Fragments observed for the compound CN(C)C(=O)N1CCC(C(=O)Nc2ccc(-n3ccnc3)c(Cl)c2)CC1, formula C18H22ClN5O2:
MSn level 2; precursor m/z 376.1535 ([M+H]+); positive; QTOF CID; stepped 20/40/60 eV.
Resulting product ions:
>30%: m/z 376.155 [C18H23ClN5O2+], 220.028 [C10H7ClN3O+]
5-30%: m/z 194.048 [C9H9ClN3+], 72.045 [C3H6NO+], 331.096 [C16H16ClN4O2+], 112.076 [C6H10NO+], 288.091 [C15H15ClN3O+], 193.040 [C12H5N2O+], 166.030, 192.033 [C9H7ClN3+]
<5%: m/z 132.069 [C8H8N2+]
